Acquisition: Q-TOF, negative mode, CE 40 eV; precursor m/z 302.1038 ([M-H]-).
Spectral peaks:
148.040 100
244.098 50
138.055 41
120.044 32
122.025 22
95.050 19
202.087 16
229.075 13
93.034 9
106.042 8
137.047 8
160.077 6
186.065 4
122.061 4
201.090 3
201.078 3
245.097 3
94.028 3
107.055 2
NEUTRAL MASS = 303.1107
FORMULA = C16H17NO5
GROUPS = carboxylic acid, amide, benzene ring, furan
SMILES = c1ccc(OCC(=O)O)cc1CNC(=O)c1cc(C)oc1C
